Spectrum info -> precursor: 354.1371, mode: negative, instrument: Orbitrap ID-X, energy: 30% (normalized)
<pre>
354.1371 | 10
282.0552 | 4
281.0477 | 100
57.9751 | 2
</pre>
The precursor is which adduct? [M-H]-
Determine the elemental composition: C20H22ClN3O
Which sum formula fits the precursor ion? C20H21ClN3O-
Assign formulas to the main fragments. 282.0552 C16H11ClN2O-, 281.0477 C16H10ClN2O-
What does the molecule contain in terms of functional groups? phenol, tertiary amine, aniline nitrogen, benzene ring, pyridine, aryl chloride
Elucidated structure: CCN(CC)Cc1cc(Nc2ccnc3cc(Cl)ccc23)ccc1O
What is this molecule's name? amodiaquine
